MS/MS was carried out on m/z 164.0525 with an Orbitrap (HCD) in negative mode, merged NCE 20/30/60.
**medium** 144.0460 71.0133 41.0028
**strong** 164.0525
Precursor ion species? [M-H]-. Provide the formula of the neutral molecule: C6H9F2NO2. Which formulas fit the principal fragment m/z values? 144.0460 C6H7FNO2-, 71.0133 C3H3O2-, 41.0028 C2HO-. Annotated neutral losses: FH (hydrogen fluoride) to 144.0460. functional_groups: carboxylic acid; tertiary amine. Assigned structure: O=C(O)C1CN(CC(F)F)C1.
